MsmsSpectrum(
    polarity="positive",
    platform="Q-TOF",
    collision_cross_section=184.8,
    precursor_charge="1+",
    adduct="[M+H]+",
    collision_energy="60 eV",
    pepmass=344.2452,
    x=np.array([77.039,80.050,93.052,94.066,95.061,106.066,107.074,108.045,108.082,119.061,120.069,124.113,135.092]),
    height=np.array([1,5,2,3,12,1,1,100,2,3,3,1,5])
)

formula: C19H29N5O
smiles: c1nn(C)cc1C1C(CN(C)C(=O)c2cc[nH]c2C)CCCN1CC
